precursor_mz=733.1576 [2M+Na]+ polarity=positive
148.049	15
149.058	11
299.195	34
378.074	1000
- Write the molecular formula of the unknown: C14H17N3O6S
- Molecular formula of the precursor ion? C28H34N6NaO12S2+
- Functional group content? carboxylic acid; methoxy; sulfonamide; benzene ring; pyrazole
- Structure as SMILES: CCOc1ccc(S(=O)(=O)Nc2cc(OC)n(C)n2)cc1C(=O)O
- MS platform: Bruker timsTOF Pro 2
- Which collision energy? stepped 20/40/60 eV
- Collision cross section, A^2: 256.4
